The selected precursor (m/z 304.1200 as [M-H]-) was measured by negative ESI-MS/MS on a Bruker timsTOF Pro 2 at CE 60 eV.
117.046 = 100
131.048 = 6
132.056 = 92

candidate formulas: C13H20FNO6 (-0.6 ppm), C17H15N5O (-1.3 ppm), C14H16FN5O2 (-5.0 ppm), C9H19F4N5S (-8.0 ppm); 29 CHNOPSFCl formulas within 10 ppm
formula: C17H15N5O
groups: amide, benzene ring, imidazole, pyrazole
smiles: CCn1c(NC(=O)c2n[nH]c3ccccc23)nc2ccccc21
name: N-(1-ethyl-1H-1,3-benzodiazol-2-yl)-1H-indazole-3-carboxamide
